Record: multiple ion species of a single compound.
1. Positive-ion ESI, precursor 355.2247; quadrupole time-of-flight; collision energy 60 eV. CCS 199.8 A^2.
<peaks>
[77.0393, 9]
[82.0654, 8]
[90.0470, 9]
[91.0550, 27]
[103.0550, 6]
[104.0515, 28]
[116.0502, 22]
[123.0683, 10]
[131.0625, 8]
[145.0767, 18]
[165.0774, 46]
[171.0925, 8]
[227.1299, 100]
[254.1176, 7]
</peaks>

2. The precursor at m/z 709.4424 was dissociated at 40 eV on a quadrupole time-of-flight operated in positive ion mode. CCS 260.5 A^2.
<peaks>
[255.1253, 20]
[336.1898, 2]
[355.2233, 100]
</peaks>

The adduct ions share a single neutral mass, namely 354.2174 from 355.2247 as [M+H]+; 354.2176 from 709.4424 as [2M+H]+.
Provide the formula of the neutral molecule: C19H26N6O
Peak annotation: from the [M+H]+ precursor, 227.1299 C13H15N4+, 165.0774 C7H9N4O+, 116.0502 C8H6N+, 104.0515 C7H6N+, 91.0550 C7H7+
Proper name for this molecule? N-(5-cyclopropyl-4-methyl-4H-1,2,4-triazol-3-yl)-4-[(4-methylpiperazin-1-yl)methyl]benzamide
Enter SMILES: CN1CCN(Cc2ccc(C(=O)Nc3nnc(C4CC4)n3C)cc2)CC1
